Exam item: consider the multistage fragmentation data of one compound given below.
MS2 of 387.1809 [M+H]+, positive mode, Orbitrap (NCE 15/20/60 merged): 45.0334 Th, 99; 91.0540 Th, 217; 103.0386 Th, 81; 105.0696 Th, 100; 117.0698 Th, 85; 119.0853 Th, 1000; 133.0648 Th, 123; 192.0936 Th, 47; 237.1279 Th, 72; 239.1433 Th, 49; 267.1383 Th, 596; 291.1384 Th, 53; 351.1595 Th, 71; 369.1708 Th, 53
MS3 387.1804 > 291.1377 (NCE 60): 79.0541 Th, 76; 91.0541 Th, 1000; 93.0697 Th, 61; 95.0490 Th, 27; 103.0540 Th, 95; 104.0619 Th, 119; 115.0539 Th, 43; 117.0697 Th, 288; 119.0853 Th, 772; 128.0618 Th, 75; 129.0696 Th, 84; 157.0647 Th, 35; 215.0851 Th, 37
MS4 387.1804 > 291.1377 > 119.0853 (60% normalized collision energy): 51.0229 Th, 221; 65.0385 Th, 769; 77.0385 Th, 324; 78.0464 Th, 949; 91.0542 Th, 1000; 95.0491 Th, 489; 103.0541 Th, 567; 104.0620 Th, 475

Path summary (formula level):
C22H27O6+ -(C2H8O4)-> C20H19O2+ -(C11H8O2)-> C9H11+
Q: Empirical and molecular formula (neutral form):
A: C22H26O6
Q: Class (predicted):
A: Organoheterocyclic compounds > Isocoumarans
Q: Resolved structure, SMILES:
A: CCc1ccc(Cc2ccc3c(c2)C2(OC3)OC(CO)C(O)C(O)C2O)cc1
Q: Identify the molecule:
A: Tofogliflozin
